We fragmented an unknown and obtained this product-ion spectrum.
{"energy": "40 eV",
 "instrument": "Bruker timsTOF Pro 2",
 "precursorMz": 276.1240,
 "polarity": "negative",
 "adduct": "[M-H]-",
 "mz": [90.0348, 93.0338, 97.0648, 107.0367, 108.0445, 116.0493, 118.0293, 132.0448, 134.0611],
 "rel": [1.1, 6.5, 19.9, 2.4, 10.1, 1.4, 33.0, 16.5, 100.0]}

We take [M-H]-, so the intact neutral weighs 276.1240 + 1.0073 = 277.1313 Da.
A 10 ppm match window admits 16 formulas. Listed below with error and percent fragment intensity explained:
C15H19NO4 -0.5 ppm, 100%
C9H20N5O3P +3.2 ppm, 99%
C16H15N5 -5.3 ppm, 100%
C11H15N7O2 +9.2 ppm, 100%
C13H16FN5O -9.4 ppm, 100%
Tied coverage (C15H19NO4 / C16H15N5). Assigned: C15H19NO4 | -0.5 ppm | RDBE 7
Assign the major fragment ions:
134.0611 C8H8NO-, loss of C7H10O3
132.0448 C8H6NO-, loss of C7H12O3
118.0293 C7H4NO-, loss of C8H14O3
108.0445 C6H6NO-, loss of C9H12O3
97.0648 C6H9O-, loss of C9H9NO3
93.0338 C6H5O-, loss of C9H13NO3
Fragment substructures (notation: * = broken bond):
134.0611 *N1CCOc2ccccc21
132.0448 *N1CCOc2ccccc21
93.0338 *Oc1ccccc1*
The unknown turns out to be 5-(3,4-dihydro-2H-1,4-benzoxazin-4-yl)-3,3-dimethyl-5-oxopentanoic acid; its formula is C15H19NO4 and its SMILES is C(C)(C)(CC(=O)O)CC(=O)N1CCOc2ccccc21.
